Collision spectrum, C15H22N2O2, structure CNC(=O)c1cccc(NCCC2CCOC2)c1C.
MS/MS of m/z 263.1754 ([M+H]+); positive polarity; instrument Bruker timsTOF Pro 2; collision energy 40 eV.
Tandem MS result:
>30%: 118.0656 [C8H8N+], 120.0811 [C8H10N+], 177.1024 [C10H13N2O+] | 5-30%: 81.0704 [C6H9+], 91.0547 [C7H7+], 99.0810 [C6H11O+], 105.0574 [C7H7N+], 106.0653 [C7H8N+], 108.0812 [C7H10N+], 133.0526 [C8H7NO+], 134.0604 [C8H8NO+], 148.0761 [C9H10NO+]
CCS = 166.0
